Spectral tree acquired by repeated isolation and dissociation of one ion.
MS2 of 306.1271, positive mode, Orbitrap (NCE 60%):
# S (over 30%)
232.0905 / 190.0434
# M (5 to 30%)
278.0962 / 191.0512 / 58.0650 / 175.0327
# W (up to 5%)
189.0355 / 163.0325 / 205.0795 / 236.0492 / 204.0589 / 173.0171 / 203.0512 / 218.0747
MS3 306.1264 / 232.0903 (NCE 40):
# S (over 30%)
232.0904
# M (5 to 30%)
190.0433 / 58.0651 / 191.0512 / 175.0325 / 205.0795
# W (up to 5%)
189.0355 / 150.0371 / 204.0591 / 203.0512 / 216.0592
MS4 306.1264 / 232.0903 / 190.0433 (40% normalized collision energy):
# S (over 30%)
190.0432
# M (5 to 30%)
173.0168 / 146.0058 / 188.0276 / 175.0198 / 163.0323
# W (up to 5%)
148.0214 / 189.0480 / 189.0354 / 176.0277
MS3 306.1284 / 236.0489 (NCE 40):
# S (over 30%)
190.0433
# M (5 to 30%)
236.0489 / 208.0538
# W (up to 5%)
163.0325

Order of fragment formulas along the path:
C15H20N3O2S+, minus C3H6O2 gives C12H14N3S+, minus C3H6 gives C9H8N3S+
C15H20N3O2S+, minus C5H10 gives C10H10N3O2S+
Precursor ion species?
[M+H]+
What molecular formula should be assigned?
C15H19N3O2S
2D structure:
c1(NCCC)ncnc2sc3c(c12)C(C(=O)OCC)CC3
